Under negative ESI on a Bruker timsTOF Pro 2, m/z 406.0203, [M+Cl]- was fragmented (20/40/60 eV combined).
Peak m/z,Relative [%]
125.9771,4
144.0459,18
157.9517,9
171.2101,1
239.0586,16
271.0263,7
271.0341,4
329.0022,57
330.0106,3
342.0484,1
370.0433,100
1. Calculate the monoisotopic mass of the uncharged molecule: 371.0511
2. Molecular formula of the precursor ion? C16H13ClN5O2S2-
3. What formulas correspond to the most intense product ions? 370.0433 C16H12N5O2S2-, 125.9771 C3N3OS-
4. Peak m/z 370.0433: C16H12N5O2S2-
5. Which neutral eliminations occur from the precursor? ClH (hydrogen chloride) to 370.0433
6. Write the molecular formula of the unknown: C16H13N5O2S2
7. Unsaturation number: 13
8. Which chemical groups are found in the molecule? amide; thioether; benzene ring
9. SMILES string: C=CCSc1nnc(NC(=O)c2nn(-c3ccccc3)ccc2=O)s1
10. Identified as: 4-oxo-1-phenyl-N-[5-(prop-2-en-1-ylsulfanyl)-1,3,4-thiadiazol-2-yl]-1,4-dihydropyridazine-3-carboxamide
